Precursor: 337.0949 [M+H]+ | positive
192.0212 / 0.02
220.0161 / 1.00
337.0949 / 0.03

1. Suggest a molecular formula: C16H17ClN2O4
2. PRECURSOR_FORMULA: C16H18ClN2O4+
3. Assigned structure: c1ccc2c(Cl)ccc(OCC(=O)NCCCCC(=O)O)c2n1
4. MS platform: Orbitrap ID-X
5. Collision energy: NCE 15
